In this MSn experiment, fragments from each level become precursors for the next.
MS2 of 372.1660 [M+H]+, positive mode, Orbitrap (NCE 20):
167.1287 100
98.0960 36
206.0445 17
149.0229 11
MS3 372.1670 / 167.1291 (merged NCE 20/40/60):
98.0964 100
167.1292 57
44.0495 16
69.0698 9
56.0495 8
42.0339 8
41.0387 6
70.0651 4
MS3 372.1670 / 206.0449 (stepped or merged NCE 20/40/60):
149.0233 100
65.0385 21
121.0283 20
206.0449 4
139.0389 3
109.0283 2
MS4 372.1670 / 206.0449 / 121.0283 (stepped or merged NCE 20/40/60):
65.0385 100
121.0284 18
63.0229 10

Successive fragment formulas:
C18H22N5O4+, minus C10H7NO4 gives C8H15N4+
C18H22N5O4+, minus C8H14N4 gives C10H8NO4+, minus C3H3NO2 gives C7H5O2+
1. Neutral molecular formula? C18H21N5O4
2. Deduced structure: O=C(NCC(=O)N1CCC(Cn2ccnn2)CC1)c1ccc2c(c1)OCO2
